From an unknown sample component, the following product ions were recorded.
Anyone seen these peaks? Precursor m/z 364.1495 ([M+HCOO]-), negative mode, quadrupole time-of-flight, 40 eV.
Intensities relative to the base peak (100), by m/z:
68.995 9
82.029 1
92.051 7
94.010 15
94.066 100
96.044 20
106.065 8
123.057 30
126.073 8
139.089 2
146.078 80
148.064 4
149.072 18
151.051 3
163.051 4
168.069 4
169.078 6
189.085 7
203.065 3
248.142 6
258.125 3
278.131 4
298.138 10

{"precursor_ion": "C15H21F3N3O4-", "formula": "C14H20F3N3O2", "rdbe": "5", "groups": "urea, trifluoromethyl", "smiles": "Cc1noc(C)c1CNC(=O)NC(C1CCCC1)C(F)(F)F", "name": "1-(1-cyclopentyl-2,2,2-trifluoroethyl)-3-[(3,5-dimethyl-1,2-oxazol-4-yl)methyl]urea"}
